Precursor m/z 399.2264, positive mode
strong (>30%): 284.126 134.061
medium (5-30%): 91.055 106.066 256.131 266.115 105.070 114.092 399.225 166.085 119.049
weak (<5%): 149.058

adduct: [M+H]+
candidate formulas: C21H29F3N2O2 (+2.5 ppm), C20H40Cl2OS (+3.6 ppm), C20H37Cl2FO2 (+9.2 ppm); 71 CHNOPSFCl formulas within 10 ppm
formula: C21H29F3N2O2
precursor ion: C21H30F3N2O2+
diagnostic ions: 91.055 = benzyl/tropylium
rdbe: 7
smiles: CC1CN(Cc2ccc(C(=O)NC3CCCCC3C(F)(F)F)cc2)CC(C)O1
instrument: Bruker timsTOF Pro 2
collision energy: 40 eV
ccs: 205.8
